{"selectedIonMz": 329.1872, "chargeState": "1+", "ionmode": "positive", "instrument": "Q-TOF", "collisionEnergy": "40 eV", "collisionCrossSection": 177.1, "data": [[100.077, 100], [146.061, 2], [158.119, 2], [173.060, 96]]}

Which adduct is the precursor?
[M+H]+
Formulas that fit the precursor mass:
C13H26F2N2O5 (-3.2 ppm), C19H24N2O3 (+3.8 ppm), C16H28N2O3S (-6.5 ppm); 37 CHNOPSFCl formulas within 10 ppm
What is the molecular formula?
C19H24N2O3
Moieties:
amide; tertiary amine; benzene ring; morpholine; furan
Propose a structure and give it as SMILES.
CCc1ccc2occ(C(=O)N3CC(CN4CCOCC4)C3)c2c1
